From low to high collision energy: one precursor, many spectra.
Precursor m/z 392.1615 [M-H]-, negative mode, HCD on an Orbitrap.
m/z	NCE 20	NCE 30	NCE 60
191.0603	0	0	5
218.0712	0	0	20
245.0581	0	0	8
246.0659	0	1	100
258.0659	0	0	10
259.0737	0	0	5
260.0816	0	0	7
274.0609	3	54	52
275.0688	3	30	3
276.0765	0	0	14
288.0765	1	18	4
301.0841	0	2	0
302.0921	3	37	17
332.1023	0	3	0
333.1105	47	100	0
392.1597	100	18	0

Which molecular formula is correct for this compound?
C22H23N3O4
Any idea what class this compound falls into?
Diazanaphthalenes / Benzodiazines
Any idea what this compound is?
Erlotinib
Resolved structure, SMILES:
C(COC)Oc1cc2ncnc(Nc3cccc(C#C)c3)c2cc1OCCOC
